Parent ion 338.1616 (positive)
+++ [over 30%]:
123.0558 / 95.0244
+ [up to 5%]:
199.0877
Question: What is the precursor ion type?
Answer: [M+H]+
Question: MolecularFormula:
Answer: C18H19N5O2
Question: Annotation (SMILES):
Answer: CCNC(=O)c1cc(NC(=O)c2cnn(CC)c2)nc2ccccc12
Question: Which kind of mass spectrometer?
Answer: Bruker timsTOF Pro 2
Question: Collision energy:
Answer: 40 eV
Question: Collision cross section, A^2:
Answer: 186.5
